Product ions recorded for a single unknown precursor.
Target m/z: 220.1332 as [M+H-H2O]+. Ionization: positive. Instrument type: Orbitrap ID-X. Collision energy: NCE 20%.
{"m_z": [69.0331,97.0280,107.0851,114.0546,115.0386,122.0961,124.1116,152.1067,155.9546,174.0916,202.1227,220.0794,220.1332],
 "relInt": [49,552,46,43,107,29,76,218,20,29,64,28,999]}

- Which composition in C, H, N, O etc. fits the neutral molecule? C13H19NO3
- Identify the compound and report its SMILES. O=C(O)C1(C(=O)N2CC3CCCCC3C2)CC1
